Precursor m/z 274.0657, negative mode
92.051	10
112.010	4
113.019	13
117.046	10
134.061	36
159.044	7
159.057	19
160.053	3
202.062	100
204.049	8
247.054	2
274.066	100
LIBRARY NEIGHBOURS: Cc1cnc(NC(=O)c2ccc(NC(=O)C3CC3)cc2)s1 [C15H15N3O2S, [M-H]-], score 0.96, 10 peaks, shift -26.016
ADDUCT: [M-H]-
FORMULA: C13H13N3O2S
FRAGMENTS: 159.057 C9H7N2O-; 134.061 C8H8NO-; 113.019 C4H5N2S-
SMILES: O=C(Nc1ncc(C)s1)c1ccc(NC(C)=O)cc1
INSTRUMENT: Bruker timsTOF Pro 2
COLLISION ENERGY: stepped 20/40/60 eV
CCS: 167.8
